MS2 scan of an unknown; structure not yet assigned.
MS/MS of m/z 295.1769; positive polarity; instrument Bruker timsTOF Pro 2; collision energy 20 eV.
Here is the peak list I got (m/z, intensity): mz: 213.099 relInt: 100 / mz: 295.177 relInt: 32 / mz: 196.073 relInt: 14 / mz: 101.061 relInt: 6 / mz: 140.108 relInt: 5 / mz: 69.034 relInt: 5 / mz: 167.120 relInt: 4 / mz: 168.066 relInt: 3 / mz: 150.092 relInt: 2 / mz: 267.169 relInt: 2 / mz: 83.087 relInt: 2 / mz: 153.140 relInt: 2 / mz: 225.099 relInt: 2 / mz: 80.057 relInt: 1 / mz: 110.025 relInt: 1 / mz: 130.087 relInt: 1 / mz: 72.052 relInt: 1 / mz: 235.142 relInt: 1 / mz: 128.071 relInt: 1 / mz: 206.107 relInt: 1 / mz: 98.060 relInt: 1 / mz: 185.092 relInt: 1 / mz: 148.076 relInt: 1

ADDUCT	[M+H-CH3OH]+
FORMULA	C15H26N4O4
RDBE	5
SMILES	CCC(CC)(CNC(=O)c1cn(C2COCC2OC)nn1)OC
NAME	N-(2-ethyl-2-methoxybutyl)-1-[(3R,4S)-4-methoxyoxolan-3-yl]-1H-1,2,3-triazole-4-carboxamide
